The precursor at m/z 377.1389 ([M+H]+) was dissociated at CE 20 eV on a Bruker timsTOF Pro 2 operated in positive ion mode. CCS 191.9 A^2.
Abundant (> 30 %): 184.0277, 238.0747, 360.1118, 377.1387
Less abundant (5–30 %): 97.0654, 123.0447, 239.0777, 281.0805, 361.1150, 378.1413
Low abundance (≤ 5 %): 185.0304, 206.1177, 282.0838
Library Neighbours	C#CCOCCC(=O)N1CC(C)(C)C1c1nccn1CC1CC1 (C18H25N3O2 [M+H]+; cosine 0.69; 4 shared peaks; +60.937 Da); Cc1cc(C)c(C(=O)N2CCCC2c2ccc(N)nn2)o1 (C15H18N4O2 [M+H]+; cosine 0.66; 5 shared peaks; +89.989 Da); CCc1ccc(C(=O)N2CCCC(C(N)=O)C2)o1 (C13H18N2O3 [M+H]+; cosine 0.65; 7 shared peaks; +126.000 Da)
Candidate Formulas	C11H20F4N6O2S (+3.1 ppm), C18H21ClN4O3 (+3.7 ppm), C17H21N4O4P (+4.2 ppm), C11H26ClFN6OS2 (+9.1 ppm); 126 CHNOPSFCl formulas within 10 ppm
Formula	C18H21ClN4O3
Fragments	360.1118 C18H19ClN3O3+; 281.0805 C12H14ClN4O2+; 238.0747 C11H13ClN3O+; 184.0277 C7H7ClN3O+; 123.0447 C7H7O2+
Smiles	N1(c2ncc(C(N)=O)cc2Cl)CCC(NC(=O)c2oc(C)cc2C)CC1
